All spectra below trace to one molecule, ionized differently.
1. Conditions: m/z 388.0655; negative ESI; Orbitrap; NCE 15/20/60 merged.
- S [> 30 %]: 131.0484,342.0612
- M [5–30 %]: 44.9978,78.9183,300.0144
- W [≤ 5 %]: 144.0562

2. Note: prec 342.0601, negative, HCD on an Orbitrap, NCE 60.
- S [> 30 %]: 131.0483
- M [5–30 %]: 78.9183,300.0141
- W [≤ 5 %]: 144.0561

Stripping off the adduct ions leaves 343.0673 from 388.0655 as [M+HCOO]-; 343.0674 from 342.0601 as [M-H]-.
Formula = C17H18BrN3
Fragments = from the [M-H]- precursor, 300.0141 C14H11BrN3-; 131.0483 C7H5N3-; 78.9183 Br-
Smiles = c12ccccc1nc(NCc1ccc(Br)cc1)n2C(C)C
Name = N-[(4-BROMOPHENYL)METHYL]-1-(PROPAN-2-YL)-1H-1,3-BENZODIAZOL-2-AMINE
